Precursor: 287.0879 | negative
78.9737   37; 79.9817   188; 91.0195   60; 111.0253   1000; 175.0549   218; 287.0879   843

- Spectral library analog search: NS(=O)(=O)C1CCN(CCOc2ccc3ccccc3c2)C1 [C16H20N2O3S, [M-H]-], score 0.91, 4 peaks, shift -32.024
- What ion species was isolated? [M-H]-
- Neutral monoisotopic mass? 288.0944
- what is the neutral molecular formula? C12H17FN2O3S
- Molecule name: 1-[2-(4-fluorophenoxy)ethyl]pyrrolidine-3-sulfonamide
- Predicted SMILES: NS(=O)(=O)C1CCN(CCOc2ccc(F)cc2)C1
- Instrument: Bruker timsTOF Pro 2
- Collision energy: stepped 20/40/60 eV
- Collision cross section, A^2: 167.1
